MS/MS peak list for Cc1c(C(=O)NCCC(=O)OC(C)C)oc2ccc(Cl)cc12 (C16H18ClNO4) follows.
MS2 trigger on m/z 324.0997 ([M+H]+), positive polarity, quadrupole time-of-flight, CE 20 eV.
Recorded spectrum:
strong [over 30%] at m/z 264.0425, 222.0320, 282.0534, 193.0053.
